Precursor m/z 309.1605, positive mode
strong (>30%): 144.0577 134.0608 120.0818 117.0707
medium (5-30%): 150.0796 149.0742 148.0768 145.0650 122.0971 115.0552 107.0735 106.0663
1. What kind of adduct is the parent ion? [M+H]+
2. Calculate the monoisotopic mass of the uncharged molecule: 308.1525
3. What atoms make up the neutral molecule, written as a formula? C19H20N2O2
4. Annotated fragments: 150.0796 C8H10N2O+, 144.0577 C10H8O+, 134.0608 C8H8NO+, 120.0818 C8H10N+, 117.0707 C9H9+
5. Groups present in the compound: amide, aniline nitrogen, benzene ring, furan
6. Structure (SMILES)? c1cccc2oc(CCNC(=O)c3cccc(N(C)C)c3)cc12
7. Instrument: Bruker timsTOF Pro 2
8. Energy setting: 40 eV
9. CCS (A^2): 168.1
